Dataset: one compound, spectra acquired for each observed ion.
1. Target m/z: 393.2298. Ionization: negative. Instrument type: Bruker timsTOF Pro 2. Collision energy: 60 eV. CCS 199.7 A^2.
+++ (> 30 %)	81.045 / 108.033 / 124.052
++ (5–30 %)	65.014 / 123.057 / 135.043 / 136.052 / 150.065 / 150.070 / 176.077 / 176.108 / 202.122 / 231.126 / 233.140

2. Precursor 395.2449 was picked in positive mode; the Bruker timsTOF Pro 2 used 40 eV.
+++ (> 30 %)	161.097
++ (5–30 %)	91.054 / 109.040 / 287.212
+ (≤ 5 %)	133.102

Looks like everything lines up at 394.2371 from 393.2298 as [M-H]-; 394.2376 from 395.2449 as [M+H]+ neutral.
Q: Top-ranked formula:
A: C23H30N4O2
Q: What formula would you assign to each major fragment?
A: from the [M+H]+ precursor, 287.212 C18H27N2O+, 161.097 C11H13O+, 109.040 C5H5N2O+, 91.054 C7H7+
Q: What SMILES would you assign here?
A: CCCCc1ccc(C(=O)N2CCC3(CCN(C(=O)c4cc(C)n[nH]4)C3)C2)cc1
